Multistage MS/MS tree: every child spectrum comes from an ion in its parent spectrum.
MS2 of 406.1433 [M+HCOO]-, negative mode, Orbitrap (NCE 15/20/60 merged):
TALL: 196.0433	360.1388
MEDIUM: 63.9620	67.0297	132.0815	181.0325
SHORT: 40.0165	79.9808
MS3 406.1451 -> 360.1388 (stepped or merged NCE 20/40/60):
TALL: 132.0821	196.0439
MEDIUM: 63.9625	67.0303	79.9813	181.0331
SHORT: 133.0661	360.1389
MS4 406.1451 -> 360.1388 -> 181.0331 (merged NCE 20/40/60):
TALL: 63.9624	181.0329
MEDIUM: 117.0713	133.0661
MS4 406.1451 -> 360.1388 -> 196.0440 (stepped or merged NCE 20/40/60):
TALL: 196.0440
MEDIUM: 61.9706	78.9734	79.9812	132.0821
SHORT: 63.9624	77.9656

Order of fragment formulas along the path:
C19H24N3O5S- -(CH2O2)-> C18H22N3O3S- -(C9H13N3O)-> C9H9O2S-
C19H24N3O5S- -(CH2O2)-> C18H22N3O3S- -(C9H12N2O)-> C9H10NO2S-
Q: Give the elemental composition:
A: C18H23N3O3S
Q: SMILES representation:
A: O=S(=O)(NC1CC(Cn2cccn2)CC1O)c1cccc(C2CC2)c1
